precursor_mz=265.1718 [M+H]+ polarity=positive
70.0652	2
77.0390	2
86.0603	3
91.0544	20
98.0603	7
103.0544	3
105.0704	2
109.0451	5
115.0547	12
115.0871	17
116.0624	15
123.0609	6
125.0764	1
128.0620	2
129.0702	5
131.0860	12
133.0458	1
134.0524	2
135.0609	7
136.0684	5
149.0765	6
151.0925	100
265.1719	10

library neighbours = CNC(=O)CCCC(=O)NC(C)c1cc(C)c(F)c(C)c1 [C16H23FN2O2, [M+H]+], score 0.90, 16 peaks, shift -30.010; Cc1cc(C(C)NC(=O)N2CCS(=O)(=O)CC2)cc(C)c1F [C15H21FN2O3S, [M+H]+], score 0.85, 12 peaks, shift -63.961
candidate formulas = C15H21FN2O (+2.8 ppm), C13H26FO2P (-3.5 ppm), C18H20N2 (+7.1 ppm), C8H18F2N8 (+8.6 ppm), C10H24N4O2S (+9.6 ppm); 10 CHNOPSFCl formulas within 10 ppm
formula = C15H21FN2O
fragments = 151.0925 C10H12F+; 115.0871 C5H11N2O+; 91.0544 C7H7+
smiles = Cc1cc(C(C)NC(=O)C2CCNC2)cc(C)c1F
instrument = Bruker timsTOF Pro 2
collision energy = 20/40/60 eV combined
ccs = 173.3
